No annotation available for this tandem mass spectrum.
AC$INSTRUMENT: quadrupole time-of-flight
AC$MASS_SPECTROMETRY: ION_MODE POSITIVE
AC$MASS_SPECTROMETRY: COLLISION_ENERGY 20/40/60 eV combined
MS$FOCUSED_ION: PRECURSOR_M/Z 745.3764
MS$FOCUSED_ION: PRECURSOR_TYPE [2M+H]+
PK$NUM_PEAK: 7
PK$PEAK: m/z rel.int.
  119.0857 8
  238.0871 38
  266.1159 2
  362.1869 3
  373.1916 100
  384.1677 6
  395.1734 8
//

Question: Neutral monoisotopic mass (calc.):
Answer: 372.1838
Question: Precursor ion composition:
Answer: C48H49N4O4+
Question: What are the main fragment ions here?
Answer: 373.1916 C24H25N2O2+; 238.0871 C15H12NO2+; 119.0857 C9H11+
Question: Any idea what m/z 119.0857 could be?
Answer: C9H11+
Question: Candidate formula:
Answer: C24H24N2O2
Question: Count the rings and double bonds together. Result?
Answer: 14
Question: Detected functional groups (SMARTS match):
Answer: amide; benzene ring
Question: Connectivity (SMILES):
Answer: Cc1ccccc1CCNC(=O)c1cccc(C(=O)N(C)c2ccccc2)c1
